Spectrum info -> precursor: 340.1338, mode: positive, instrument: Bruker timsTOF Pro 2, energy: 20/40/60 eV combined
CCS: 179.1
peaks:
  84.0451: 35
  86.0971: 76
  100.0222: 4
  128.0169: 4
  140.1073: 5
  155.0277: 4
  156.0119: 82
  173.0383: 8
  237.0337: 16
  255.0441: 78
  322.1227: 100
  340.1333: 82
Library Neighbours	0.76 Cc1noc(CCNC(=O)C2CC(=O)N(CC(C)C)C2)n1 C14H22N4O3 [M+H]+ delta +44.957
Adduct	[M+H]+
Neutral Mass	339.1253
Candidate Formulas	C8H18F5N7S (+0.2 ppm), C15H21N3O4S (+3.7 ppm), C9H21ClF3N5O3 (-5.8 ppm); 57 CHNOPSFCl formulas within 10 ppm
Formula	C15H21N3O4S
Rdbe	7
Name	4-methyl-2-({[1-(2-methylpropyl)-5-oxopyrrolidin-3-yl]formamido}methyl)-1,3-thiazole-5-carboxylic acid
Smiles	Cc1nc(CNC(=O)C2CC(=O)N(CC(C)C)C2)sc1C(=O)O
